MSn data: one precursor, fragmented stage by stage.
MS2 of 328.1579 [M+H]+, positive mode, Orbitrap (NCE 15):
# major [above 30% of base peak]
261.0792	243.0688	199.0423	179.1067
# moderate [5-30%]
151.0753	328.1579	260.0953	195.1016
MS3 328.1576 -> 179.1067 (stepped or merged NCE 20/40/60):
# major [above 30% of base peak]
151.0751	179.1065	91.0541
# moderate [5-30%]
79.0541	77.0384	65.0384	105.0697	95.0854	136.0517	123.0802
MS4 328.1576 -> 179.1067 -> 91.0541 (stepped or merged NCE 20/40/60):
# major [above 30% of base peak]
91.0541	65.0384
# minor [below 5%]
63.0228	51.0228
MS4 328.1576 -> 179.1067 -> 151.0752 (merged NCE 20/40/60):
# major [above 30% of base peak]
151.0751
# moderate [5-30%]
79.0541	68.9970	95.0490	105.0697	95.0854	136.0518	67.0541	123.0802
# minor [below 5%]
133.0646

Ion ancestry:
C16H26NO4S+ -(C5H11NO2S)-> C11H15O2+ -(C2H4)-> C9H11O2+
{"formula": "C16H25NO4S", "smiles": "CCOc1cc(S(=O)(=O)NC2CCCC2)c(OCC)cc1C", "name": "N-cyclopentyl-2,5-diethoxy-4-methylbenzenesulfonamide"}
